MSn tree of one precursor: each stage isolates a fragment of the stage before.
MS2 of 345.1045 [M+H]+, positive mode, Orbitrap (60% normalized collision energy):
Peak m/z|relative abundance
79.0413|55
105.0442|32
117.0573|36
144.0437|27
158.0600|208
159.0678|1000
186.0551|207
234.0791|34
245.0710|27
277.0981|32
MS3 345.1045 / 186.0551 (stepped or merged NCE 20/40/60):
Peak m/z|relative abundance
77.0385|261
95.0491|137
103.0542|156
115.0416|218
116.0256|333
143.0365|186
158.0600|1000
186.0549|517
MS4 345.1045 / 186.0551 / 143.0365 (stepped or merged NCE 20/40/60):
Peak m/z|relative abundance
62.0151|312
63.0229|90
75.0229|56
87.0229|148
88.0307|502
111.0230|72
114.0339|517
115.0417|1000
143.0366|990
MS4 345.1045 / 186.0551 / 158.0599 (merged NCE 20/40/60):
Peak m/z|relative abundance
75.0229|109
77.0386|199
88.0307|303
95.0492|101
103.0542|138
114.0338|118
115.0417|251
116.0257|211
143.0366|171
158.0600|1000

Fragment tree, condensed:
C18H15F2N2O3+, minus C7H7F2NO gives C11H8NO2+, minus C2H3O gives C9H5NO+
C18H15F2N2O3+, minus C7H7F2NO gives C11H8NO2+, minus CO gives C10H8NO+
{"formula": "C18H14F2N2O3", "smiles": "COc1ccc2nccc(C(=O)Nc3cccc(OC(F)F)c3)c2c1"}
